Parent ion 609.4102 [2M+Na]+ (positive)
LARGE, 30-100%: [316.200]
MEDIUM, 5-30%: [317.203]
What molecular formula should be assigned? C16H27N3O2. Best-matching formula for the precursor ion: C32H54N6NaO4+. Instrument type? Bruker timsTOF Pro 2. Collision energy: 40 eV. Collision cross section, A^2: 251.9.
